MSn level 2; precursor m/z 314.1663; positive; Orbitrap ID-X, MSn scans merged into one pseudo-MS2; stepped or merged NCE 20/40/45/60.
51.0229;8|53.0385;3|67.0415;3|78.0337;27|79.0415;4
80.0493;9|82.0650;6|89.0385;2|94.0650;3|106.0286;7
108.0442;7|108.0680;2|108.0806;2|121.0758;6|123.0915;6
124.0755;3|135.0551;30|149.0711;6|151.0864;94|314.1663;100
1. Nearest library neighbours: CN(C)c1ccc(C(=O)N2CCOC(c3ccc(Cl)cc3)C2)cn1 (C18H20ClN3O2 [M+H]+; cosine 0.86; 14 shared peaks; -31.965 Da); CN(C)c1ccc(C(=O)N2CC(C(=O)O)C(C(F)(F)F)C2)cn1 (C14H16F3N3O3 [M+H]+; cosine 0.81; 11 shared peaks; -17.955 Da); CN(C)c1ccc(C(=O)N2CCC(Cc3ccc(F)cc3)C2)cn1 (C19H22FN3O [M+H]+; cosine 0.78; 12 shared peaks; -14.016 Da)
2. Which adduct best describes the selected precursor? [M+H]+
3. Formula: C18H20FN3O
4. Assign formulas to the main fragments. 151.0864 C8H11N2O+, 135.0551 C7H7N2O+, 80.0493 C5H6N+, 78.0337 C5H4N+, 51.0229 C4H3+
5. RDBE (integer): 10
6. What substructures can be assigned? amide, benzene ring, pyridine, pyrrolidine, aryl fluoride
7. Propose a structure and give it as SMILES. CN(C)c1ccc(C(=O)N2CCC(c3ccccc3F)C2)cn1
